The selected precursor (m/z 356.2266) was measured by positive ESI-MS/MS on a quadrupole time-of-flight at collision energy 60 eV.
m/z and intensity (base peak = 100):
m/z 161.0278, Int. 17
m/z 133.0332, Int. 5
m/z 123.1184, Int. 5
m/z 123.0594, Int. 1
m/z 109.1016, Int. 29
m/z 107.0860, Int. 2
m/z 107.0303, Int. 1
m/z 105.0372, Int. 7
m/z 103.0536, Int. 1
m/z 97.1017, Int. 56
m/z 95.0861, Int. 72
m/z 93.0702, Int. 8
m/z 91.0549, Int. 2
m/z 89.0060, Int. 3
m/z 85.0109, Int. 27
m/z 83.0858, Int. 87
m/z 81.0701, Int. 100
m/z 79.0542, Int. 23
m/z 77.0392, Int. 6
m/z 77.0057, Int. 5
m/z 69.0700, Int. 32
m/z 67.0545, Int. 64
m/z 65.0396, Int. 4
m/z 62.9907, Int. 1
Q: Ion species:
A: [M+H]+
Q: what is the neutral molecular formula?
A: C19H33NO3S
Q: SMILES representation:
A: O=C(NCC1(C2CCCCC2)CCCCC1)C1CCCCS1(=O)=O
